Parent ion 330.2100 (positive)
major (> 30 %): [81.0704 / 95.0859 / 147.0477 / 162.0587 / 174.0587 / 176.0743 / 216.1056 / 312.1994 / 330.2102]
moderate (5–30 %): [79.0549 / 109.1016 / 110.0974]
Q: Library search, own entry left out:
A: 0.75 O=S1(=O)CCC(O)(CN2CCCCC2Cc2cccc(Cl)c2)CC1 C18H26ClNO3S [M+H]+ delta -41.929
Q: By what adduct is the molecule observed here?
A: [M+H]+
Q: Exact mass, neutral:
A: 329.2025
Q: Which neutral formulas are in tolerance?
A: C17H31NO3S (+0.8 ppm), C18H24FN5 (+3.5 ppm), C14H29F2NO5 (+4.1 ppm); 14 CHNOPSFCl formulas within 10 ppm
Q: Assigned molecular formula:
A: C17H31NO3S
Q: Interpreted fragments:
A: 312.1994 C17H30NO2S+, 216.1056 C10H18NO2S+, 176.0743 C7H14NO2S+, 174.0587 C7H12NO2S+, 162.0587 C6H12NO2S+, 147.0477 C6H11O2S+, 95.0859 C7H11+, 81.0704 C6H9+
Q: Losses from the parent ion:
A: H2O (water) to 312.1994
Q: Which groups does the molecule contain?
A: sulfone; alcohol; tertiary amine; pyrrolidine
Q: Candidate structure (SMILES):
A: O=S1(=O)CCC(O)(CN2CCCC2CCC2CCCC2)CC1
Q: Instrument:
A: Bruker timsTOF Pro 2
Q: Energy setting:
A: 40 eV
Q: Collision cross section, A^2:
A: 186.6
